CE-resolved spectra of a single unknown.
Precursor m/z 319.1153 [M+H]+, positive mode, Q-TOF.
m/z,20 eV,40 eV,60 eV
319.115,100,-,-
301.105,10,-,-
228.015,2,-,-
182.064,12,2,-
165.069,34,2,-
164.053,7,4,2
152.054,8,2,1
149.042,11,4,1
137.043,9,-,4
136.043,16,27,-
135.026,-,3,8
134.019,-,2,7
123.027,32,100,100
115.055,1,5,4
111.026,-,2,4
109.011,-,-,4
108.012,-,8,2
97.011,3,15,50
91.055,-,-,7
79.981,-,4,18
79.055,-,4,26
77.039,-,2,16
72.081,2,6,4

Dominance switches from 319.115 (C13H23N2O3S2+) to 123.027 (C7H7S+) across the collision energy range.
fragments	182.064 C9H12NOS+, 165.069 C5H13N2O2S+, 149.042 C9H9S+, 136.043 C4H10NO2S+, 123.027 C7H7S+, 97.011 C5H5S+, 79.981 H2NO2S+
formula	C13H22N2O3S2
smiles	N1(S(=O)(=O)N(CC)CC)CC(CO)C(c2ccsc2)C1
